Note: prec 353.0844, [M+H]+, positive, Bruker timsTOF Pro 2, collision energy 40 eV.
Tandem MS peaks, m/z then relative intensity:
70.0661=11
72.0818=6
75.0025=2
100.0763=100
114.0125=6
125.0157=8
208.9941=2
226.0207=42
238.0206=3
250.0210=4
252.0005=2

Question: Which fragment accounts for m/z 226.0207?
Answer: C9H9ClN3S+
Question: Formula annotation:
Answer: C15H17ClN4O2S
Question: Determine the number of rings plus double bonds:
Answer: 9
Question: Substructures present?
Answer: amide; tertiary amine; benzene ring; morpholine; aryl chloride
Question: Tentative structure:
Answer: CN1CCOC(C(=O)Nc2nnc(Cc3ccc(Cl)cc3)s2)C1
